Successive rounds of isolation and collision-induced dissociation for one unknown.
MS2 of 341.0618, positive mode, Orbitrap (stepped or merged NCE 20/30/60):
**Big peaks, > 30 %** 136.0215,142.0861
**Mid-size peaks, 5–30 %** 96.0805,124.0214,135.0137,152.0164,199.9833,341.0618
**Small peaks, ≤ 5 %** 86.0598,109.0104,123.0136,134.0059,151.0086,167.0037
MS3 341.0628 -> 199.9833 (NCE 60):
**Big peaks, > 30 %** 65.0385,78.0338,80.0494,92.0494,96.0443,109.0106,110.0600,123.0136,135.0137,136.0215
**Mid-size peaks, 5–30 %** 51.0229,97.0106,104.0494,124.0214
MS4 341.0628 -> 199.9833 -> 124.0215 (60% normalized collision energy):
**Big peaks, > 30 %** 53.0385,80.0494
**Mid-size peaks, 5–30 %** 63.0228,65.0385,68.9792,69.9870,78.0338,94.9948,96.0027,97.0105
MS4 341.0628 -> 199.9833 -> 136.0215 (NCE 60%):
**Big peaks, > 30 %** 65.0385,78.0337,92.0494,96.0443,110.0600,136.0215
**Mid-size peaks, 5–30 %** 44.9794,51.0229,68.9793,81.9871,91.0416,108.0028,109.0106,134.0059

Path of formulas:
C14H17N2O4S2+ -(C7H11NO2)-> C7H6NO2S2+ -(CO2S)-> C6H6NS+
C14H17N2O4S2+ -(C7H11NO2)-> C7H6NO2S2+ -(O2S)-> C7H6NS+
Selected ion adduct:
[M+H]+
Which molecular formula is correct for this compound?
C14H16N2O4S2
Resolved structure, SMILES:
N1(S(=O)(=O)c2cnc3ccsc3c2)CCC(C(=O)O)C1CC
